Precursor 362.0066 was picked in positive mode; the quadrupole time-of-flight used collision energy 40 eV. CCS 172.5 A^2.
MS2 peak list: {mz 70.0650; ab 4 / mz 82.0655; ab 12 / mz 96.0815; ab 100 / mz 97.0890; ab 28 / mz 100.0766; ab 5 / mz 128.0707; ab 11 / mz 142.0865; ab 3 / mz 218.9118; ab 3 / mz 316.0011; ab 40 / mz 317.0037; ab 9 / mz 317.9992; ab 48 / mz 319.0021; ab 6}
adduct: [M+H]+
precursor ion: C13H17BrNO4S+
formula: C13H16BrNO4S
rdbe: 6
smiles: O=C(O)C1CCCN1CCS(=O)(=O)c1ccc(Br)cc1
